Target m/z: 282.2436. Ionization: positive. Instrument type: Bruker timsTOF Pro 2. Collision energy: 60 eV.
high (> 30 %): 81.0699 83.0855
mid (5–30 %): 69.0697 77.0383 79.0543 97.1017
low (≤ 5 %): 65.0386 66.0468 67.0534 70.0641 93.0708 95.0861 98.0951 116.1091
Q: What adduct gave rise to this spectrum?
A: [M+H]+
Q: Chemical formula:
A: C17H31NO2
Q: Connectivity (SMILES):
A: CCCCC1CCC(C(=O)NCC2CCCOC2)CC1
